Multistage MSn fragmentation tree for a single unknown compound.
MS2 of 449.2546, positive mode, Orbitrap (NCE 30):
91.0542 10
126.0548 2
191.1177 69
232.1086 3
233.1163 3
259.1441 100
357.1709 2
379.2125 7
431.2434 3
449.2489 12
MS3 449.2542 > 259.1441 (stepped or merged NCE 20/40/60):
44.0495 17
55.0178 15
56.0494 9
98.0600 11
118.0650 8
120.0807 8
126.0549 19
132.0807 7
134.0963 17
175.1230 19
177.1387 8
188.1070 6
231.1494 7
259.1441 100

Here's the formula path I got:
C26H33N4O3+ -(C11H14N2O)-> C15H19N2O2+
Adduct	[M+H]+
Formula	C26H32N4O3
Name	2-METHYL-N-(3-{4-[4-(3-METHYLPHENYL)PIPERAZINE-1-CARBONYL]-2-OXOPYRROLIDIN-1-YL}PHENYL)PROPANAMIDE
Smiles	Cc1cccc(N2CCN(C(=O)C3CC(=O)N(c4cccc(NC(=O)C(C)C)c4)C3)CC2)c1
